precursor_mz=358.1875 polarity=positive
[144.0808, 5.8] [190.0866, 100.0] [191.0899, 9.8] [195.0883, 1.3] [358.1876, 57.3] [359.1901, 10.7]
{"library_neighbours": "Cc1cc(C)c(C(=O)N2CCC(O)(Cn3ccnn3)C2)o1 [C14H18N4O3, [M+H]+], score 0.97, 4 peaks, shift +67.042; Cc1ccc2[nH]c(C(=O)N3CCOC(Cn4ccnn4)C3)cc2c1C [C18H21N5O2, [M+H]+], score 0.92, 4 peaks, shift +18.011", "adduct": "[M+H]+", "candidate_formulas": "C18H23N5O3 (+0.4 ppm), C11H28FN7OS2 (+6.0 ppm), C15H33Cl2N3S (+8.4 ppm), C10H24FN7O6 (+8.4 ppm), C13H21F2N9O (-9.8 ppm); 45 CHNOPSFCl formulas within 10 ppm", "formula": "C18H23N5O3", "precursor_ion": "C18H24N5O3+", "fragments": "190.0866 C11H12NO2+, 144.0808 C10H10N+", "smiles": "Cc1n[nH]c(C2CN(C(=O)c3ccccc3N3CCOCC3)CCO2)n1", "instrument": "Bruker timsTOF Pro 2", "collision_energy": "20 eV", "ccs": "176.8"}
